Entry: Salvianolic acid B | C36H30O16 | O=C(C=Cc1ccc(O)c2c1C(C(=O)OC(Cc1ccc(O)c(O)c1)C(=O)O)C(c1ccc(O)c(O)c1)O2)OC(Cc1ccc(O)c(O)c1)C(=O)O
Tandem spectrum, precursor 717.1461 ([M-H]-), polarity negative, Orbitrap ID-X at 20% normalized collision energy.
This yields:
519.0922 <1.00> 321.0388 <0.79> 339.0489 <0.14>
